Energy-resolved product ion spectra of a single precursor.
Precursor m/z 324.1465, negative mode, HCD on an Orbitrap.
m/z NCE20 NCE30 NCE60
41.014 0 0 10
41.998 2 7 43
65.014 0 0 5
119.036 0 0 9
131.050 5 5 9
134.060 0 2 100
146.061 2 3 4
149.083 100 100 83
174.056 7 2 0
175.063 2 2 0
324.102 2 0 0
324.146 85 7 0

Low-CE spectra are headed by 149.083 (C7H9N4-); high-CE spectra are headed by 134.060 (C6H6N4-).
Question: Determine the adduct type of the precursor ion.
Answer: [M-H]-
Question: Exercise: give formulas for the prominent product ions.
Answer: 149.083 C7H9N4-, 134.060 C6H6N4-, 41.998 CNO-
Question: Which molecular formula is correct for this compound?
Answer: C17H19N5O2
Question: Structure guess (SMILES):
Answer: CCc1nn(C)c2n[nH]c(NC(=O)C3CCc4cccc(O)c43)c12
